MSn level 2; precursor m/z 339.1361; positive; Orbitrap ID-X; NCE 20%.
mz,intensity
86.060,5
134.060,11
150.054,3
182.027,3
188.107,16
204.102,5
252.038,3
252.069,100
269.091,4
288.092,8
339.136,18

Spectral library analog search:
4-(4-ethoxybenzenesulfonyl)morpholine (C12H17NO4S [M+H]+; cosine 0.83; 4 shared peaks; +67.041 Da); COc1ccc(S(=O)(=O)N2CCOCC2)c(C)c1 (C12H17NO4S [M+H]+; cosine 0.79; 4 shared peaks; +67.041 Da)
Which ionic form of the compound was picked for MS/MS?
[M+H]+
Write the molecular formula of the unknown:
C16H22N2O4S
What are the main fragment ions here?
288.092 C15H16N2O2S+; 252.069 C12H14NO3S+; 188.107 C12H14NO+; 182.027 C8H8NO2S+; 86.060 C4H8NO+
Neutral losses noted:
C4H9NO (morpholine) to 252.069
Which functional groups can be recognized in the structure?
amide, sulfonamide, benzene ring, morpholine
Putative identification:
2-methyl-1-(5-(morpholinosulfonyl)indolin-1-yl)propan-1-one
SMILES:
CC(C)C(=O)N1CCc2cc(S(=O)(=O)N3CCOCC3)ccc21
